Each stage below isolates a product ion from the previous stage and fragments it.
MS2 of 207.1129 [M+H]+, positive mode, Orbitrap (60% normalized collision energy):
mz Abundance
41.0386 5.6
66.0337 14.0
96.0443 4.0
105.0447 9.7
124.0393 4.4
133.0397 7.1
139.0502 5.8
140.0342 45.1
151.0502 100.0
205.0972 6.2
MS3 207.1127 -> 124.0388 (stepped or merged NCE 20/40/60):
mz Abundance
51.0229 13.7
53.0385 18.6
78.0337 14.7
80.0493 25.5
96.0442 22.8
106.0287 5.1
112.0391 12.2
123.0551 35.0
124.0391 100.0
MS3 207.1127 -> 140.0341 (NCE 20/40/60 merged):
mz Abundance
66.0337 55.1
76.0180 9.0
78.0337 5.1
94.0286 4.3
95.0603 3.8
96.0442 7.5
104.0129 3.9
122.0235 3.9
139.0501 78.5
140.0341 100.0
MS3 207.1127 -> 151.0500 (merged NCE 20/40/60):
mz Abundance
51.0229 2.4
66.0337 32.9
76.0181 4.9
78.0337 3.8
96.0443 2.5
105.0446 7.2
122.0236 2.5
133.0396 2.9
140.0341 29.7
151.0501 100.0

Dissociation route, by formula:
C11H15N2O2+ -(C5H9N)-> C6H6NO2+
C11H15N2O2+ -(C4H8)-> C7H7N2O2+
Empirical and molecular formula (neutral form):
C11H14N2O2
Structure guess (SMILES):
CC1CCN(c2cc(C(=O)O)ccn2)C1
Give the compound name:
2-(3-methylpyrrolidin-1-yl)pyridine-4-carboxylic acid
